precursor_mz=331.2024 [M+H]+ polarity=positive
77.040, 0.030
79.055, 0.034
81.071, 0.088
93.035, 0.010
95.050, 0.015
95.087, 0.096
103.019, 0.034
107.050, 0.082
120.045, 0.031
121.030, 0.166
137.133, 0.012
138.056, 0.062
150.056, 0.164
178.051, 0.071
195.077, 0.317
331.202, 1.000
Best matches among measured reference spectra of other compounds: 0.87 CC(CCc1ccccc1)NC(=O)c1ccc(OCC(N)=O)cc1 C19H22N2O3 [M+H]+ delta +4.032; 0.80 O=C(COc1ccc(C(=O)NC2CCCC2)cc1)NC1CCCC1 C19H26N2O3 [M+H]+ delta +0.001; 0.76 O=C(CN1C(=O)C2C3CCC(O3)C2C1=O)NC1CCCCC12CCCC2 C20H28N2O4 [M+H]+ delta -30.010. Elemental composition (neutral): C19H26N2O3. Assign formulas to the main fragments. 195.077 C9H11N2O3+; 150.056 C8H8NO2+; 121.030 C7H5O2+. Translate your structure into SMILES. NC(=O)COc1ccc(C(=O)NC2CCC3CCCCC3C2)cc1. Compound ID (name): 4-(carbamoylmethoxy)-N-(decahydronaphthalen-2-yl)benzamide. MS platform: Bruker timsTOF Pro 2. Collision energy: stepped 20/40/60 eV. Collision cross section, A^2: 192.2.
